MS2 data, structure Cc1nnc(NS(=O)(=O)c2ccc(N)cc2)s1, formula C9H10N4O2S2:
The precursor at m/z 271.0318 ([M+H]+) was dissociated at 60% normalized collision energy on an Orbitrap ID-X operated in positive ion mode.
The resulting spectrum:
m/z=65.0382, I=75
m/z=75.0007, I=3
m/z=80.0491, I=15
m/z=92.0491, I=100 = C6H6N+
m/z=108.0440, I=75
m/z=110.0597, I=28
m/z=116.0273, I=7 = C3H6N3S+
